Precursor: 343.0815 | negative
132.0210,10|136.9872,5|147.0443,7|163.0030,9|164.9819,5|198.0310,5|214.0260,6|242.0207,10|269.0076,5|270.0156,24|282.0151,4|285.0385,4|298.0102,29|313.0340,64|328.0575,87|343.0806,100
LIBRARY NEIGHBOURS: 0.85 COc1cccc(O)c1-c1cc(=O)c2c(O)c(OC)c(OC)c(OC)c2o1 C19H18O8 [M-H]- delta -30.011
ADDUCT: [M-H]-
FORMULA: C18H16O7
RDBE: 11
CLASS: Flavonoids / O-methylated flavonoids
NP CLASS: Shikimates and Phenylpropanoids > Flavonoids > Flavones
GROUPS: phenol, methoxy, benzene ring
NAME: Eupatilin
SMILES: O(C)c1c(O)cc2oc(-c3ccc(OC)c(OC)c3)cc(=O)c2c1O
INSTRUMENT: Orbitrap ID-X
COLLISION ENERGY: merged NCE 20/30/60
